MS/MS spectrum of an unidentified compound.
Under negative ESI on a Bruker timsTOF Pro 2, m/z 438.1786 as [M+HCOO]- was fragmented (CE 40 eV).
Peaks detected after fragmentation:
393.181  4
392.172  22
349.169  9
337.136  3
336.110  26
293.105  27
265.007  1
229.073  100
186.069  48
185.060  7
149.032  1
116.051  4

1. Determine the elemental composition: C21H23N5O3
2. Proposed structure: CC(C)(C)Oc1ccc(CNC(=O)c2cc(C(N)=O)n(-c3ccccc3)n2)cn1
